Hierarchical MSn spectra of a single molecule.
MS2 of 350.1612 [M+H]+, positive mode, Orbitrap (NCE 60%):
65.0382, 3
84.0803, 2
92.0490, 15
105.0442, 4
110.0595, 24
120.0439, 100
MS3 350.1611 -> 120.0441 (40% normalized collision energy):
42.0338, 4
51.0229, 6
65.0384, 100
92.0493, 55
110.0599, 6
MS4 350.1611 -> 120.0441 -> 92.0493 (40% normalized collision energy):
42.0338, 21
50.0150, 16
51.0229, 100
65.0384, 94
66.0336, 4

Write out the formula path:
C19H20N5O2+ -(C12H14N4O)-> C7H6NO+ -(CO)-> C6H6N+
Chemical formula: C19H19N5O2. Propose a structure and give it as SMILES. Cc1ccc(C(=O)N2CCCCC2c2nc(-c3cccnc3)no2)cn1.
